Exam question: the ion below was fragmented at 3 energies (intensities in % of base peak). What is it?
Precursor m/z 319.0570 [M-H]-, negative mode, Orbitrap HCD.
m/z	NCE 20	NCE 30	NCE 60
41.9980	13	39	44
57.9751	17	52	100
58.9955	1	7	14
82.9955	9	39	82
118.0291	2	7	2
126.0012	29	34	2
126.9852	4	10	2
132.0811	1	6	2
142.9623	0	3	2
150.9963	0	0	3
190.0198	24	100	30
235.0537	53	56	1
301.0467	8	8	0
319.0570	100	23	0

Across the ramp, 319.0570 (C15H15N2O2S2-) is the base peak at the low end and 57.9751 (CNS-) at the high end.
1. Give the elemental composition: C15H16N2O2S2
2. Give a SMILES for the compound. O=C(NC(=S)N(CCO)Cc1ccccc1)c1cccs1
